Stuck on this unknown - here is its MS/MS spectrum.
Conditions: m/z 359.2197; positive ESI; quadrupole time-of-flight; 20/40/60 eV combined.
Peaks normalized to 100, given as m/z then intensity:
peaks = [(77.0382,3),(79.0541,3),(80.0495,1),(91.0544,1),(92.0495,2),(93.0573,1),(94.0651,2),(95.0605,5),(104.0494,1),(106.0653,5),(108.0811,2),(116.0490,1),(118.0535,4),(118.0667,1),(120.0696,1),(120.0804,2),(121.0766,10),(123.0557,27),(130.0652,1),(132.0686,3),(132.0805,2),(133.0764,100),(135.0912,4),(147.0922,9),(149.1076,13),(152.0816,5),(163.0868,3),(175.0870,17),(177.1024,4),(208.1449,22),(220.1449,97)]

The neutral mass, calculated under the [M+H]+ assumption, is 359.2197 - 1.0073 = 358.2124 Da.
41 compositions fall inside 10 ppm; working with C18H26N6O2 (+2.0 ppm; RDBE 9).
Which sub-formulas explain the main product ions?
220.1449 C12H18N3O+, loss of C6H9N3O
208.1449 C11H18N3O+, loss of C7H9N3O
175.0870 C10H11N2O+, loss of C8H16N4O
133.0764 C8H9N2+, loss of C10H18N4O2
123.0557 C6H7N2O+, loss of C12H20N4O
Fragment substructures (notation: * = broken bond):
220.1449 *CC1CCC(=O)N(CC)C1c1cnn(C)c1
208.1449 *C1CCC(=O)N(CC)C1c1cnn(C)c1
123.0557 *C(=O)c1cc(C)n(C)n1
The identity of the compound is CCN1C(=O)CCC(CNC(=O)c2cc(C)n(C)n2)C1c1cnn(C)c1, formula C18H26N6O2.
